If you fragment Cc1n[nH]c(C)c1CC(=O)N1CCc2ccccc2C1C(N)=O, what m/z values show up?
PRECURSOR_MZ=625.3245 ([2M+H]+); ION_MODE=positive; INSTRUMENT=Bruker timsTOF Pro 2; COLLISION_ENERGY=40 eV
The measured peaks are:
mz[268.1435]=100
mz[296.1393]=51
mz[132.0817]=26
mz[313.1655]=9
mz[177.1038]=2
